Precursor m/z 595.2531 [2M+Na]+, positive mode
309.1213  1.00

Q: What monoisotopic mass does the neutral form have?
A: 286.1317
Q: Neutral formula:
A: C16H18N2O3
Q: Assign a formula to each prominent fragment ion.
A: 309.1213 C16H18N2NaO3+
Q: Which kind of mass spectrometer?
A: Bruker timsTOF Pro 2
Q: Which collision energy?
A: 20/40/60 eV combined
Q: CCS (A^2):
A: 236.8
